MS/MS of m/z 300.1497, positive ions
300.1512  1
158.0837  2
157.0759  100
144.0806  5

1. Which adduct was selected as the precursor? [M+H]+
2. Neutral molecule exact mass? 299.1422
3. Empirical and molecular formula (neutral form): C20H17N3
4. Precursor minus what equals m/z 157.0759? C10H9N
5. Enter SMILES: c1ccc2nc(CNCc3ccc4ccccc4n3)ccc2c1
6. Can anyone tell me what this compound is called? bis(quinolylmethyl)amine
7. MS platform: Orbitrap ID-X
8. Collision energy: 30% (normalized)
